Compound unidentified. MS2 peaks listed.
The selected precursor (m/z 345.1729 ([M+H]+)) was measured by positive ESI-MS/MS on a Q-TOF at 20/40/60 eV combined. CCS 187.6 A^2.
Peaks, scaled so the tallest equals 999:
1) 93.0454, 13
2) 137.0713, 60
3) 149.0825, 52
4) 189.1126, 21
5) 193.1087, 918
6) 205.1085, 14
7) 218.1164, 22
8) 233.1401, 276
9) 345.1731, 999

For [M+H]+ the neutral molecule weighs 345.1729 - 1.0073 = 344.1656.
Candidate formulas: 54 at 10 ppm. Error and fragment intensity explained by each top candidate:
C20H25ClN2O +0.2 ppm, 100%
C18H21FN4O2 +2.2 ppm, 100%
C21H20N4O +5.6 ppm, 100%
C21H20N4O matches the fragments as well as C18H21FN4O2; still, the formula is C18H21FN4O2 (+2.2 ppm, RDBE 10).
Breaking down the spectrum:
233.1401 C12H17N4O+, loss of C6H5FO
193.1087 C9H13N4O+, loss of C9H9FO
149.0825 C7H9N4+, loss of C11H13FO2
The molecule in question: 4-{6-[3-(3-fluorophenoxy)pyrrolidin-1-yl]pyrimidin-4-yl}morpholine (C18H21FN4O2), SMILES Fc1cccc(OC2CCN(c3cc(N4CCOCC4)ncn3)C2)c1.
Any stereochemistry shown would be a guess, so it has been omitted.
